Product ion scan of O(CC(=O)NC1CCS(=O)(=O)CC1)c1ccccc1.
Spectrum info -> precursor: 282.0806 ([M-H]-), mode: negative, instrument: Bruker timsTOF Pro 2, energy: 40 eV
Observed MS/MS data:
big peaks: 93.035 | mid-size peaks: 92.051 | small peaks: 196.044
